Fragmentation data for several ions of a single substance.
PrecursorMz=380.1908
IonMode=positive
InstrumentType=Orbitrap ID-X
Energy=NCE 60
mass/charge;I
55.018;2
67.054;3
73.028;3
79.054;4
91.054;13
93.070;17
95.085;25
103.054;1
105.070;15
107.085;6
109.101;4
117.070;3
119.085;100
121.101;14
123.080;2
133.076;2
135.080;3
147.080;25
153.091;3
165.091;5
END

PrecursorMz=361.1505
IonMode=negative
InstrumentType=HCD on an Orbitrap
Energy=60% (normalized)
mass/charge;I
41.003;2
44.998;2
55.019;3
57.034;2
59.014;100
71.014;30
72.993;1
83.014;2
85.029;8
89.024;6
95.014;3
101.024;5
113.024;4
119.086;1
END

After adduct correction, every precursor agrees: 362.1570 from 380.1908 as [M+NH4]+; 362.1578 from 361.1505 as [M-H]-.
Which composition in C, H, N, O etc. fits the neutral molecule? C16H26O9
What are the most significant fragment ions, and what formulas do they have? from the [M+NH4]+ precursor, 147.080 C10H11O+, 119.085 C9H11+, 105.070 C8H9+, 95.085 C7H11+, 93.070 C7H9+
So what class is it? Terpene glycosides
Assigned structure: CC1=C(COC2OC(CO)C(O)C(O)C2O)C(C(CO)C(=O)O)CC1
